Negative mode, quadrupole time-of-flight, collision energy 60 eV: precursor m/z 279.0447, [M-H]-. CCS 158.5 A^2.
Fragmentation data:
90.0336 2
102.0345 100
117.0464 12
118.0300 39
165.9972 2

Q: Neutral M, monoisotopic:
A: 280.0518
Q: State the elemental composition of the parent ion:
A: C12H11N2O4S-
Q: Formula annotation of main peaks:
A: 102.0345 C7H4N-
Q: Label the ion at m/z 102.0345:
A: C7H4N-
Q: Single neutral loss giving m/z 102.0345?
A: C5H7NO4S
Q: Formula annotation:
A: C12H12N2O4S
Q: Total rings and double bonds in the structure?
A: 8
Q: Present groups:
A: carboxylic acid, nitrile, sulfonamide, benzene ring, pyrrolidine
Q: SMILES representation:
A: N#Cc1ccc(S(=O)(=O)N2CCC(C(=O)O)C2)cc1
